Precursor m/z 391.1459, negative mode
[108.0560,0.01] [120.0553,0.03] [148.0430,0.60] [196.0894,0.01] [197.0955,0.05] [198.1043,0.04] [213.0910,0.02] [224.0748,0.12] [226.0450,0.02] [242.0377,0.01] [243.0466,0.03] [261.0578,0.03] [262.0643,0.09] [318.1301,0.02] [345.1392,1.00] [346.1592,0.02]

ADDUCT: [M+HCOO]-
FORMULA: C17H22N4O2S
SMILES: O=S(=O)(c1cccc(CNc2cncc(C)n2)c1)N1CCCCC1
INSTRUMENT: Bruker timsTOF Pro 2
COLLISION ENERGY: 40 eV
CCS: 189.8
